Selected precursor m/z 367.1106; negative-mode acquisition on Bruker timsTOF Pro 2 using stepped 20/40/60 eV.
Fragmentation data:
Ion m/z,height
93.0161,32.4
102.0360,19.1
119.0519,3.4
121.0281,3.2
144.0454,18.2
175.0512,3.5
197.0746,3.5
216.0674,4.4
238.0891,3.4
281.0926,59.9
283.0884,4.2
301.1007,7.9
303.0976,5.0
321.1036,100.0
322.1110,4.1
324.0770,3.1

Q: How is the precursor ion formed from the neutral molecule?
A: [M+HCOO]-
Q: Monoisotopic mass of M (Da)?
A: 322.1129
Q: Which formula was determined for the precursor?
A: C17H17F2N2O5-
Q: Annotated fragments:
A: 321.1036 C16H15F2N2O3-, 281.0926 C16H13N2O3-, 144.0454 C9H6NO-, 102.0360 C4H5FNO-, 93.0161 C3H3F2O-
Q: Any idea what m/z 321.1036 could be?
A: C16H15F2N2O3-
Q: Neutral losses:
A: CH2O2 (formic acid from the adduct) to 321.1036
Q: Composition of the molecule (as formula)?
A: C16H16F2N2O3
Q: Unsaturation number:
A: 9
Q: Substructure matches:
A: amide; alcohol; benzene ring
Q: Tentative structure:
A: O=C(CCc1ncc(-c2ccccc2)o1)N1CC(O)(C(F)F)C1
Q: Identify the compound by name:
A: 1-[3-(difluoromethyl)-3-hydroxyazetidin-1-yl]-3-(5-phenyl-1,3-oxazol-2-yl)propan-1-one
